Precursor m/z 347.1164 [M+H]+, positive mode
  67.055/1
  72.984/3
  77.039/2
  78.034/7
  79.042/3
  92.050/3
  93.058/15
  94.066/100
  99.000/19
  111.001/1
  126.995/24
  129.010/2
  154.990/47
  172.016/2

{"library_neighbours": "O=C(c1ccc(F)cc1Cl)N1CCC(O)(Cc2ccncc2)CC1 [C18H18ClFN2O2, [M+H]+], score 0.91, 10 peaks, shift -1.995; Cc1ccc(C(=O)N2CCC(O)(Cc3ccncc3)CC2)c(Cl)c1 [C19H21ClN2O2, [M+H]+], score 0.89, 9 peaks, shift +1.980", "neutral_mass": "346.1084", "candidate_formulas": "C18H19ClN2O3 (+2.0 ppm), C9H24ClN6O2PS (-4.7 ppm), C15H19FO8 (+7.9 ppm), C13H17ClF2N6O (-8.4 ppm), C14H15ClN8O (+9.8 ppm); 92 CHNOPSFCl formulas within 10 ppm", "formula": "C18H19ClN2O3", "diagnostic_ions": "77.039 = phenyl", "smiles": "O=C(c1cc(O)ccc1Cl)N1CCC(O)(Cc2ccncc2)CC1", "instrument": "Bruker timsTOF Pro 2", "collision_energy": "60 eV", "ccs": "189.5"}
